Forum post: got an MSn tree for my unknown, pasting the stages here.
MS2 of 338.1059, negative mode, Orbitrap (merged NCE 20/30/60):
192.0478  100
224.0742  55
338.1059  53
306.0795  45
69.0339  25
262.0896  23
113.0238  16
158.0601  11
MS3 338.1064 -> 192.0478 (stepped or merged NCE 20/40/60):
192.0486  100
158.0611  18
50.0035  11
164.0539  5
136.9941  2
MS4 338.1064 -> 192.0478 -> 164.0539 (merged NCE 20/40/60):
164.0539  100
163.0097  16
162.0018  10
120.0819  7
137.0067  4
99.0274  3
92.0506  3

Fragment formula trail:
C16H20NO5S- -(C6H10O4)-> C10H10NOS- -(CO)-> C9H10NS-
Q: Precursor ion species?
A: [M-H]-
Q: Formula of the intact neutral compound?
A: C16H21NO5S
Q: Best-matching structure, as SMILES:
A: C(=O)(OC)c1c(NC(=O)CCCC(=O)O)sc2c1CCCCC2
